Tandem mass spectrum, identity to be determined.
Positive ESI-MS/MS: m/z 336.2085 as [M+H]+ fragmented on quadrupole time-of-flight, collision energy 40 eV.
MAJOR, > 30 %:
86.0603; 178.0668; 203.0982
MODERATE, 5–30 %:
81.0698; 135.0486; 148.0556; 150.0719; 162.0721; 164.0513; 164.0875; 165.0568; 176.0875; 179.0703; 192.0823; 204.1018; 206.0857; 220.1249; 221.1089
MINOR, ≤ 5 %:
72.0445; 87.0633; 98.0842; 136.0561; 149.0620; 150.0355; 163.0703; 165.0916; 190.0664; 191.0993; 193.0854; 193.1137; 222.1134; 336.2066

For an [M+H]+ ion, the uncharged species has mass 336.2085 - 1.0073 = 335.2012 Da.
Within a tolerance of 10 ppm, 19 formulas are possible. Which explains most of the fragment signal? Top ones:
C18H26FN3O2 +0.9 ppm, 96%
C21H25N3O +4.4 ppm, 54%
C11H23F2N9O +5.6 ppm, 47%
C13H29N5O3S +6.3 ppm, 78%
Result: C18H26FN3O2 explains the most MS/MS signal at +0.9 ppm, RDBE 7.
Product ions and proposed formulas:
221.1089 C12H14FN2O+, loss of C6H13NO
203.0982 C12H12FN2+, loss of C6H15NO2
192.0823 C11H11FNO+, loss of C7H16N2O
178.0668 C10H9FNO+, loss of C8H18N2O
164.0875 C10H11FN+, loss of C8H16N2O2
164.0513 C9H7FNO+, loss of C9H20N2O
162.0721 C10H9FN+, loss of C8H18N2O2
150.0719 C9H9FN+, loss of C9H18N2O2
86.0603 C4H8NO+, loss of C14H19FN2O
Annotated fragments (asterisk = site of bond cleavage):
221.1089 *C(=O)c1cc(F)ccc1N1CCN(C)CC1
Compound: c1(C(=O)NC2CCC(O)CC2)cc(F)ccc1N1CCN(C)CC1; Formula: C18H26FN3O2
